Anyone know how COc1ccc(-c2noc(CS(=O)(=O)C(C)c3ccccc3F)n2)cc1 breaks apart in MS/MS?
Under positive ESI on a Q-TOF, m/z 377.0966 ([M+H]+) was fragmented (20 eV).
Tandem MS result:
103.0548; 5
121.0663; 3
123.0614; 73
148.0766; 9
149.0723; 29
163.0882; 2
174.0561; 3
191.0825; 100
313.1367; 4
Collision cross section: 270.1
